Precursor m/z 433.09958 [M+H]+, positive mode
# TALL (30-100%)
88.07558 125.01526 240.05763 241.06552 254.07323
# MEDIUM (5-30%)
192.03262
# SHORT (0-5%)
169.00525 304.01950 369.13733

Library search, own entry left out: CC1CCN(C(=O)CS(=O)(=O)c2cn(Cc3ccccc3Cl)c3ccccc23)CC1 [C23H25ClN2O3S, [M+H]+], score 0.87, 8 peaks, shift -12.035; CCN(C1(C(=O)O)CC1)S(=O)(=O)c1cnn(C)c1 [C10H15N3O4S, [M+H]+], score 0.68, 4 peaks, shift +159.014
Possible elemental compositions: C14H27Cl2N4O3PS (+1.0 ppm), C17H24Cl2F2O6 (+1.2 ppm), C15H17FN4O10 (-1.3 ppm), C21H21ClN2O4S (+2.9 ppm), C11H20Cl2F2N10S (-3.5 ppm); 160 CHNOPSFCl formulas within 5 ppm
Which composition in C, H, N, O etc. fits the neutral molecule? C21H21ClN2O4S
Rings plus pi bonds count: 12
Top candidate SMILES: O=C(CS(=O)(=O)c1cn(Cc2ccc(Cl)cc2)c2ccccc12)N1CCOCC1
MS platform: Orbitrap ID-X
CE: 30% (normalized)
